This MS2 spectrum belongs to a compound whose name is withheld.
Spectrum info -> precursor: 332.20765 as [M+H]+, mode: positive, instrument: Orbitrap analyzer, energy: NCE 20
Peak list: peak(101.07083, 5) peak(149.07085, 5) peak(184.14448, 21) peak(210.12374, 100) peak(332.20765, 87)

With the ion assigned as [M+H]+, the free molecule has mass 332.20765 - 1.0073 = 331.2004.
Candidate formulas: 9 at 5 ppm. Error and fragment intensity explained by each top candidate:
C14H29ClF3N3 +0.5 ppm, 4%
C12H26ClN9 +1.2 ppm, 80%
C17H25N5O2 -1.4 ppm, 100%
C9H27ClFN9O -2.2 ppm, 76%
C14H26FN5O3 -4.8 ppm, 96%
Chosen: C17H25N5O2. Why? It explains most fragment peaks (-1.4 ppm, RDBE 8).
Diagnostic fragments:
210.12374 C10H16N3O2+, loss of C7H10N2
184.14448 C9H18N3O+, loss of C8H8N2O
149.07085 C8H9N2O+, loss of C9H17N3O
101.07083 C4H9N2O+, loss of C13H17N3O
Output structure Cc1ncccc1CNC(=O)N1CCC(N2CCCNC2=O)CC1, formula C17H25N5O2.
